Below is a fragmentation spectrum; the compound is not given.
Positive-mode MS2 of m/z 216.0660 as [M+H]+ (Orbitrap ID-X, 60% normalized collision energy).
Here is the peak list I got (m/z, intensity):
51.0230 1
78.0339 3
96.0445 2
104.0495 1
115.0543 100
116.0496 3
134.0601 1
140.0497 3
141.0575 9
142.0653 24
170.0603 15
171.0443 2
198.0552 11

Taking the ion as [M+H]+, the neutral mass is 216.0660 - 1.0073 = 215.0587 Da.
The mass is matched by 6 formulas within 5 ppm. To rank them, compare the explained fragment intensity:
C12H9NO3 +2.2 ppm, 100%
C10H11F2NS +3.2 ppm, 62%
C5H15ClN3O2P -1.5 ppm, 60%
Fragment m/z 170.0603 (C11H8NO+) is derivable from C12H9NO3 only; C10H11F2NS lacks the atoms for it.
C12H9NO3 explains the most fragment signal, so it is taken as the formula (+2.2 ppm, 9 rings plus double bonds).
Fragment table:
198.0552 C12H8NO2+, loss of water (H2O)
170.0603 C11H8NO+, loss of formic acid (or H2O + CO) (CH2O2)
142.0653 C10H8N+, loss of C2H2O3
141.0575 C10H7N+, loss of C2H3O3
78.0339 C5H4N+, loss of C7H6O3
Taken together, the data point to 3-phenoxypyridine-2-carboxylic acid (C12H9NO3; O=C(O)c1ncccc1Oc1ccccc1).
